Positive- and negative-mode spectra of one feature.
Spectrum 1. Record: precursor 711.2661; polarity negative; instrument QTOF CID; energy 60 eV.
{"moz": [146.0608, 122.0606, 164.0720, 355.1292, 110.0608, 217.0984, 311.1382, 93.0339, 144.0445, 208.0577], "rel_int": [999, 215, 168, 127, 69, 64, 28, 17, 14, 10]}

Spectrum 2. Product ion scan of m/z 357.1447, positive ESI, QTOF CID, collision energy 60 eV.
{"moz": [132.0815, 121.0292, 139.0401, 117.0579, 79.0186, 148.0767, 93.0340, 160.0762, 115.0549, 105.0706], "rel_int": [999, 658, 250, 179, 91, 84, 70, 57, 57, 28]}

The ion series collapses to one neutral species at 356.1367 from 711.2661 as [2M-H]-; 356.1374 from 357.1447 as [M+H]+.
State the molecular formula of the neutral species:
C19H20N2O5
What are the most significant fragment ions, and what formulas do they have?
from the [2M-H]- precursor, 355.1292 C19H19N2O5-; 164.0720 C9H10NO2-; 146.0608 C9H8NO-; 122.0606 C7H8NO-; 110.0608 C6H8NO-
Compound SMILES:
Cc1oc(CNC(=O)CCN2C(=O)CCc3ccccc32)cc1C(=O)O
